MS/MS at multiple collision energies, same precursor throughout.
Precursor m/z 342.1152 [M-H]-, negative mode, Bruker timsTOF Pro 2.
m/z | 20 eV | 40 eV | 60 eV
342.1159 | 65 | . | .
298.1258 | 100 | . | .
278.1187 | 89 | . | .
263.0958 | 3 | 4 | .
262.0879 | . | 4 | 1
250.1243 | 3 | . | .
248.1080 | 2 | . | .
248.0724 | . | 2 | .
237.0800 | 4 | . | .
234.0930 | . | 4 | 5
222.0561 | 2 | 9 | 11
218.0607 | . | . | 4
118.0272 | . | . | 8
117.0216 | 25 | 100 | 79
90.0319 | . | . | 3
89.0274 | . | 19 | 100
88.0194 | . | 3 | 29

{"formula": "C19H18FNO4", "smiles": "COc1ccc(C(NC(=O)c2ccc(C(=O)O)cc2F)C2CC2)cc1"}
